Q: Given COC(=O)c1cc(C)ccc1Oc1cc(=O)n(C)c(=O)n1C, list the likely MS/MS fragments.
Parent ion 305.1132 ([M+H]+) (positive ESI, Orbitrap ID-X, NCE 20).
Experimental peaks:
s above 30% of base peak | 216.066 / 305.113
m 5-30% | 82.029 / 135.044 / 171.076 / 273.087
w below 5% | 248.092
